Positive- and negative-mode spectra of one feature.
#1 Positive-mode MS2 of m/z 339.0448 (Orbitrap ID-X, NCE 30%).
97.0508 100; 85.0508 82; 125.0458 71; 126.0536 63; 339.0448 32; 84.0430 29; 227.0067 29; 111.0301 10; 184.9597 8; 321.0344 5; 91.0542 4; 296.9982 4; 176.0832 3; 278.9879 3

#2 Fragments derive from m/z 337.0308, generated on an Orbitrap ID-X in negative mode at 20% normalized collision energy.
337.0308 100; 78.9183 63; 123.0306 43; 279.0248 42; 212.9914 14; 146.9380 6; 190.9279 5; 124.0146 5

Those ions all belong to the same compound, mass 338.0375 from 339.0448 as [M+H]+, 338.0381 from 337.0308 as [M-H]-.
formula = C13H15BrN4O2
fragments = from the [M+H]+ precursor, 126.0536 C4H6N4O+; 125.0458 C4H5N4O+; 97.0508 C3H5N4+; 85.0508 C2H5N4+; 84.0430 C2H4N4+
smiles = c1n[nH]c(NC(=O)COc2ccc(C(C)C)cc2Br)n1
name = 2-(2-bromo-4-propan-2-ylphenoxy)-N-(1H-1,2,4-triazol-5-yl)acetamide
